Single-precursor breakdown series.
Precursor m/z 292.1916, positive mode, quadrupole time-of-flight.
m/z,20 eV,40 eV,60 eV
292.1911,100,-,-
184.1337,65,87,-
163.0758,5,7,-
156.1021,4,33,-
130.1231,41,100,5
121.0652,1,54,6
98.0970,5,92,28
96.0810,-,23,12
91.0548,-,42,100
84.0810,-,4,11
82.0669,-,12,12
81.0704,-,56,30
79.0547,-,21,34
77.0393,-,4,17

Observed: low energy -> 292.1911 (C17H26NO3+) base peak; high energy -> 91.0548 (C7H7+) base peak.
{"adduct": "[M+H]+", "fragments": "184.1337 C10H18NO2+; 156.1021 C8H14NO2+; 130.1231 C7H16NO+; 121.0652 C8H9O+; 98.0970 C6H12N+; 96.0810 C6H10N+; 91.0548 C7H7+; 84.0810 C5H10N+", "formula": "C17H25NO3", "name": "1-[3-(methoxymethyl)-3-methylpyrrolidin-1-yl]-3-(3-methylphenoxy)propan-1-one", "smiles": "Cc1cccc(OCCC(=O)N2CCC(C)(COC)C2)c1"}
